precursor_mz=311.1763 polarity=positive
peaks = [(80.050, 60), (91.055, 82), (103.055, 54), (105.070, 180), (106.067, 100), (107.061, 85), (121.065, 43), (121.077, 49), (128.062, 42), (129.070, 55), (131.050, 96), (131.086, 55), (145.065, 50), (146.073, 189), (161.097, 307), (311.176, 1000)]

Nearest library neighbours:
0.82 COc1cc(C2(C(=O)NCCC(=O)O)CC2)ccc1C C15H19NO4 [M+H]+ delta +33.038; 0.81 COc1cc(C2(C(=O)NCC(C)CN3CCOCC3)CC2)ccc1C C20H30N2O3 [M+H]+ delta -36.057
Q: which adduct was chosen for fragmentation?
[M+H]+
Which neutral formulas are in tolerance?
C19H22N2O2 (+2.9 ppm), C14H28FO4P (-6.1 ppm), C16H23F5 (-9.6 ppm); 25 CHNOPSFCl formulas within 10 ppm
What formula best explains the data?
C19H22N2O2
Which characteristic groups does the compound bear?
amide; methoxy; benzene ring; pyridine
Proposed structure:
COc1cc(C2(C(=O)NC(C)c3ccncc3)CC2)ccc1C
Which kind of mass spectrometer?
Bruker timsTOF Pro 2
Which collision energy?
20/40/60 eV combined
Collision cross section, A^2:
184.7
